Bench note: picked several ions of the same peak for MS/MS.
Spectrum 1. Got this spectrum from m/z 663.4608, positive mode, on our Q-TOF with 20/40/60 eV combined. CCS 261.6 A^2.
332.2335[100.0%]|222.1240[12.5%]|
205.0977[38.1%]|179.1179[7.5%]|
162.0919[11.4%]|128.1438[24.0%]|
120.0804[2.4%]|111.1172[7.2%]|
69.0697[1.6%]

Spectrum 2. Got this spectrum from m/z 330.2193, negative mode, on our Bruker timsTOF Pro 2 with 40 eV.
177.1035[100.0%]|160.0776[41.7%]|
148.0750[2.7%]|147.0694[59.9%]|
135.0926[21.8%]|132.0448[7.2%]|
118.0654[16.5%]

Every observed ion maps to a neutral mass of 331.2268 from 663.4608 as [2M+H]+; 331.2266 from 330.2193 as [M-H]-.
Formula	C19H29N3O2
Fragments	from the [M-H]- precursor, 177.1035 C10H13N2O-; 160.0776 C10H10NO-; 147.0694 C9H9NO-; 135.0926 C8H11N2-; 118.0654 C8H8N-
Smiles	CC(=O)Nc1ccc(CCNC(=O)NC2CC(C)CC(C)C2)cc1
Name	N-[4-(2-{[(3,5-dimethylcyclohexyl)carbamoyl]amino}ethyl)phenyl]acetamide
